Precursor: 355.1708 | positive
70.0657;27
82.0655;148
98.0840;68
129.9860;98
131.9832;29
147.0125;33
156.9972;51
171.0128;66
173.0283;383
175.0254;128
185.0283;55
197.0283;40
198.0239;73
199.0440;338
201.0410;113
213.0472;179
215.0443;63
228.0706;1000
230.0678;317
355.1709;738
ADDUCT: [M+H]+
FORMULA: C17H24ClFN4O
FRAGMENTS: 228.0706 C10H12ClFN3+, 199.0440 C9H9ClFN2+, 173.0283 C7H7ClFN2+, 129.9860 C5H2ClFN+, 82.0655 C5H8N+
GROUPS: amide; tertiary amine; pyridine; piperidine; piperazine; aryl fluoride; aryl chloride
SMILES: CC1CCCCN1C(=O)CN1CCN(c2ncc(Cl)cc2F)CC1
INSTRUMENT: Bruker timsTOF Pro 2
COLLISION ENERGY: 20/40/60 eV combined
CCS: 189.4
